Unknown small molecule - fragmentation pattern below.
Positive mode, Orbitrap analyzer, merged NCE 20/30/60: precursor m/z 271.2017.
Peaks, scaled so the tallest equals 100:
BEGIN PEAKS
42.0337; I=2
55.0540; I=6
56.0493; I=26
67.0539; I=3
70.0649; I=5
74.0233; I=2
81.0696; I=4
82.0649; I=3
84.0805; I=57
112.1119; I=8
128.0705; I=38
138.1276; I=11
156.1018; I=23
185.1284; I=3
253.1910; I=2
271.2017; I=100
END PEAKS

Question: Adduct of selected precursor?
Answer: [M+H]+
Question: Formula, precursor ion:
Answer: C14H27N2O3+
Question: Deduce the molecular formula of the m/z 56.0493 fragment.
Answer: C3H6N+
Question: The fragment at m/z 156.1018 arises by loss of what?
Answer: C6H13NO
Question: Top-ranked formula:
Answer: C14H26N2O3
Question: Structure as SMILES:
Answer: CCOC(=O)N1CCC(NCC2CCCC2O)CC1
